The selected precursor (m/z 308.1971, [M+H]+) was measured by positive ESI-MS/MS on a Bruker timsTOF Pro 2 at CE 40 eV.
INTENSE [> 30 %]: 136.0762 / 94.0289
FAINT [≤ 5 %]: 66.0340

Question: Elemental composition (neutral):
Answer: C16H25N3O3
Question: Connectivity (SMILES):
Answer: C1(=O)CN(C(=O)c2cccn2C(C)C)CCCN1CCOC
